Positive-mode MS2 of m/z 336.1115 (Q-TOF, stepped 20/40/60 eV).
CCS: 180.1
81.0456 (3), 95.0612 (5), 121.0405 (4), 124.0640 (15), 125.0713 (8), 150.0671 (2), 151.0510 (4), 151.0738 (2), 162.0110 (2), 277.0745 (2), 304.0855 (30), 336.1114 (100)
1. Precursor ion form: [M+H]+
2. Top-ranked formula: C16H18ClN3O3
3. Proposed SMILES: COC(CNC(=O)c1cnc2n1CCOC2)c1ccccc1Cl
